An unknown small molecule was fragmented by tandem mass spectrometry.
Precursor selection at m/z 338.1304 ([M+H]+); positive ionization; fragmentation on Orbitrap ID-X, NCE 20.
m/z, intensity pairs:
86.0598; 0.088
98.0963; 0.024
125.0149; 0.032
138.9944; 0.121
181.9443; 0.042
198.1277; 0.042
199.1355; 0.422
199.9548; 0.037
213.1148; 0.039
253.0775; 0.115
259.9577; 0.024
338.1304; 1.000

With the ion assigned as [M+H]+, the free molecule has mass 338.1304 - 1.0073 = 337.1231.
Taking C21H20ClNO from the 32 candidates at 5 ppm (-0.6 ppm error, RDBE 12).
Given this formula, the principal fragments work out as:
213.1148 C14H15NO+, loss of C7H6Cl
199.1355 C14H17N+, loss of C7H4ClO
198.1277 C14H16N+, loss of C7H5ClO
138.9944 C7H4ClO+, loss of C14H17N
125.0149 C7H6Cl+, loss of C14H15NO; chlorobenzyl
Pieces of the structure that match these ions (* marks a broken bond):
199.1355 *C1=C(N2CCCC2)CCc2ccccc21
198.1277 *C1=C(N2CCCC2)CCc2ccccc21
138.9944 *C(=O)c1ccccc1Cl
The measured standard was (2-chlorophenyl)[2-(1-pyrrolidinyl)-3,4-dihydro-1-naphthalenyl]methanone (C21H20ClNO), SMILES O=C(C1=C(N2CCCC2)CCc2ccccc21)c1ccccc1Cl.
